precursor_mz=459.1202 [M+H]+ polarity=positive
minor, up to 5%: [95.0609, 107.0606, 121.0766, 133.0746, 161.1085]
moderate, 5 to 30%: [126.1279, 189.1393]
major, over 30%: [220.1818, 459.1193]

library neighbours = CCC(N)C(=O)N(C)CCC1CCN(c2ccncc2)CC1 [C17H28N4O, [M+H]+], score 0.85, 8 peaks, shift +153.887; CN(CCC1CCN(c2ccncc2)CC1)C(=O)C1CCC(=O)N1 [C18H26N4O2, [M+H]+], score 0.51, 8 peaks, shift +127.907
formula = C22H24BrFN4O
groups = amide, benzene ring, pyridine, indole, piperidine, aryl fluoride, aryl bromide
smiles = C1CN(c2ccncc2)CCC1CCN(C)C(=O)c1cc2c(F)cc(Br)cc2[nH]1
name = 6-bromo-4-fluoro-N-methyl-N-{2-[1-(pyridin-4-yl)piperidin-4-yl]ethyl}-1H-indole-2-carboxamide
instrument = Bruker timsTOF Pro 2
collision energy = stepped 20/40/60 eV
ccs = 191.6
